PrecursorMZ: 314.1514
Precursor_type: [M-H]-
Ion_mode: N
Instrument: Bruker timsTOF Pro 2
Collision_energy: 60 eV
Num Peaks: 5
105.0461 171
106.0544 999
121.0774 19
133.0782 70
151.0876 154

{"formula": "C17H21N3O3", "precursor_ion": "C17H20N3O3-", "groups": "amide, alcohol, benzene ring, pyrazole", "smiles": "C1CCC(C(=O)NCc2cccc(CO)c2)C(c2cn[nH]c2)O1"}
